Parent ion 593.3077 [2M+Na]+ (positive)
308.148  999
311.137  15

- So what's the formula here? C15H19N5O
- Instrument: Bruker timsTOF Pro 2
- CE: 20/40/60 eV combined
